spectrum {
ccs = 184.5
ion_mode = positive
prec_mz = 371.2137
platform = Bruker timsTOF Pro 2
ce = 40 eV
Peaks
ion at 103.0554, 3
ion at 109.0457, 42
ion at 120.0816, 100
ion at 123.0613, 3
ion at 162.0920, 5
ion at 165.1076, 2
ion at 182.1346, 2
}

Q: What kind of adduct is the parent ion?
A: [M+H]+
Q: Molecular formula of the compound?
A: C22H27FN2O2
Q: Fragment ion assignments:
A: 123.0613 C8H8F+, 109.0457 C7H6F+
Q: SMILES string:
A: CC(=O)NC(Cc1ccccc1)C(=O)NC(Cc1ccc(F)cc1)C(C)C
